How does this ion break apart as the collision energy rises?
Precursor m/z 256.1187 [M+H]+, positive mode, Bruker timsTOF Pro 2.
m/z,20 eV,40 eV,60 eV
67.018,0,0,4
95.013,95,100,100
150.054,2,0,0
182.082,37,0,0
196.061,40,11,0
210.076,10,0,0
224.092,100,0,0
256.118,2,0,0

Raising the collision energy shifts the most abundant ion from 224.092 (C11H14NO4+) to 95.013 (C5H3O2+).
What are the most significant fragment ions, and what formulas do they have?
224.092 C11H14NO4+, 196.061 C9H10NO4+, 182.082 C9H12NO3+, 95.013 C5H3O2+
Anyone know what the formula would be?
C12H17NO5
Which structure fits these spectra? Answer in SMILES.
CCOC(=O)CN(CCOC)C(=O)c1ccoc1
